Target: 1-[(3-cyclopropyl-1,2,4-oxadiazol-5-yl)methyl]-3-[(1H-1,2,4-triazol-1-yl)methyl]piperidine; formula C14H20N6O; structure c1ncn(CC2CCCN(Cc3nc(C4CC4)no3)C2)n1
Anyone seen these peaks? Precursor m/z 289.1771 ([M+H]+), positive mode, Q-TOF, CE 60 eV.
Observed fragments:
mz,intensity
110.097,999
136.087,580
79.055,388
108.056,285
94.066,269
81.070,263
95.073,254
67.055,241
82.066,211
77.039,171
108.081,162
179.130,142
